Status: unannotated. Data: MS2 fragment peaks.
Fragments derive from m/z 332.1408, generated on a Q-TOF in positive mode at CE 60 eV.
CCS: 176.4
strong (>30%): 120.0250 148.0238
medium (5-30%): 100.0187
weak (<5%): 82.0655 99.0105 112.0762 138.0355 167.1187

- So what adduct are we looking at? [M+H]+
- Neutral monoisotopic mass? 331.1332
- Annotated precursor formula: C17H19FN3O3+
- Annotate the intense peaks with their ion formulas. 138.0355 C7H5FNO+, 120.0250 C7H3FN+, 100.0187 C7H2N+, 99.0105 C7HN+
- Peak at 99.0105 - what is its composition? C7HN+
- Fragment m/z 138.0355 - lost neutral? C10H14N2O2
- MolecularFormula: C17H18FN3O3
- Unsaturation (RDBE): 10
- Functional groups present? amide; nitrile; benzene ring; piperidine; morpholine; aryl fluoride
- Which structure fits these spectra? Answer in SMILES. Fc1ccc(C(=O)N2CCC3OCCN(C(C)=O)C3C2)cc1C#N
